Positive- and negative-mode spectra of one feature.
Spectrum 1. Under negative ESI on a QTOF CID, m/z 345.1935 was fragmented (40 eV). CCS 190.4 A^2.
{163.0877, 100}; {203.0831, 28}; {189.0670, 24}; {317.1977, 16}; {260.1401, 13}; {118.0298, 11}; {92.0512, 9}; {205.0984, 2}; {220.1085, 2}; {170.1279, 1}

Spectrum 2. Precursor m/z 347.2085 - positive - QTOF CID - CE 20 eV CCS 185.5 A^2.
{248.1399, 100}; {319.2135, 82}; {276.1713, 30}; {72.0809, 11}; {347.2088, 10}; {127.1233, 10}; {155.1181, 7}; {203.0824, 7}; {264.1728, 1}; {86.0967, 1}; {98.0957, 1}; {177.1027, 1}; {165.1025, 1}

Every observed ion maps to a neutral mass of 346.2008 from 345.1935 as [M-H]-; 346.2012 from 347.2085 as [M+H]+.
Which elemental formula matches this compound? C18H26N4O3
Assigned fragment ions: from the [M+H]+ precursor, 319.2135 C17H27N4O2+; 276.1713 C15H22N3O2+; 248.1399 C13H18N3O2+; 127.1233 C7H15N2+; 72.0809 C4H10N+
Compound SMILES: CCNC(=O)c1cccc(NC(=O)CN2CCCNC(=O)C2CC)c1
